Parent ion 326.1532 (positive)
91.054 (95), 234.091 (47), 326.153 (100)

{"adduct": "[M+H]+", "candidate_formulas": "C15H23N3O3S (-0.3 ppm), C14H25ClFNO4 (+1.0 ppm), C17H24ClNO3 (+4.5 ppm); 16 CHNOPSFCl formulas within 5 ppm", "formula": "C15H23N3O3S", "diagnostic_ions": "91.054 = benzyl/tropylium", "smiles": "CN1CCN(C(=O)CN(Cc2ccccc2)S(C)(=O)=O)CC1", "instrument": "Orbitrap ID-X", "collision_energy": "20% (normalized)"}
